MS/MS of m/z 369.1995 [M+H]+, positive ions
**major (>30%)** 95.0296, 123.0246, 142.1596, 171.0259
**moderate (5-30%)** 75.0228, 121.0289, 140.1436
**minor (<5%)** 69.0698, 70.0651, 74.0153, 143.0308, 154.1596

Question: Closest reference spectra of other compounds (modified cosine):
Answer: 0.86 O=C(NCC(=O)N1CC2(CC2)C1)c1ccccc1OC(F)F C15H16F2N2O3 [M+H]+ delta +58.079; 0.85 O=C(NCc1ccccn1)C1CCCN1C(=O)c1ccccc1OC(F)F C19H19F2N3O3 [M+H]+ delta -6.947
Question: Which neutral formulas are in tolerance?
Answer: C18H31ClF2O3 (-2.1 ppm), C19H26F2N2O3 (+2.9 ppm), C19H26F6 (-4.5 ppm), C22H25FN2O2 (+6.0 ppm); 52 CHNOPSFCl formulas within 10 ppm
Question: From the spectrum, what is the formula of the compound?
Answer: C19H26F2N2O3
Question: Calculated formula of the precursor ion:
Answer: C19H27F2N2O3+
Question: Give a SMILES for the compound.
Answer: CC(C)(C)C1CCN(C(=O)CNC(=O)c2ccccc2OC(F)F)CC1
Question: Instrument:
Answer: Bruker timsTOF Pro 2
Question: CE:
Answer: 60 eV
Question: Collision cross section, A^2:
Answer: 190.3
